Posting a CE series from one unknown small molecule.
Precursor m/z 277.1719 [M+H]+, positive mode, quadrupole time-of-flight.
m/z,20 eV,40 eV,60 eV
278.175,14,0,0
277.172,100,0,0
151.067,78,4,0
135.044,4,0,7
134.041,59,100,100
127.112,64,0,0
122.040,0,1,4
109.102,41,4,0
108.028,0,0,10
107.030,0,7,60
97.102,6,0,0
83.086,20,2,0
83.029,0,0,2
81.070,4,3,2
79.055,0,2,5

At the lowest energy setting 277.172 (C16H22FN2O+) is the base peak; at the highest, 134.041 (C8H5FN+) is.
What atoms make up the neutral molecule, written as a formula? C16H21FN2O. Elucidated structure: CC(CC1CCOCC1)NCc1cc(C#N)ccc1F.
